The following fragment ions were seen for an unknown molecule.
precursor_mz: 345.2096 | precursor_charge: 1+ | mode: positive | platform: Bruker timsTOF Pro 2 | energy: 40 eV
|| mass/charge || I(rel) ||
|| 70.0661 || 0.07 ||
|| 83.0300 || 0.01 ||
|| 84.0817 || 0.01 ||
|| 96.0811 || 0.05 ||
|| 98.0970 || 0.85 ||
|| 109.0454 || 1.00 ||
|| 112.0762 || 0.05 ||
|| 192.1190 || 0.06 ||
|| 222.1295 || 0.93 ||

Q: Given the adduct [M+H]+, what is the neutral mass? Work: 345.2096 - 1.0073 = 344.2023 Da.
30 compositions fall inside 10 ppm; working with C19H25FN4O (+3.1 ppm; RDBE 9).
Annotated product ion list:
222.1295 C13H17FNO+, loss of C6H9N3
192.1190 C12H15FN+, loss of C7H11N3O
112.0762 C6H10NO+, loss of C13H16FN3
109.0454 C7H6F+, loss of C12H20N4O; fluorobenzyl
98.0970 C6H12N+, loss of C13H14FN3O
96.0811 C6H10N+, loss of C13H16FN3O
70.0661 C4H8N+, loss of C15H18FN3O
Result: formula C19H25FN4O, SMILES Cc1nnc(CN2CCCC(OCc3ccccc3F)C2)n1C1CC1
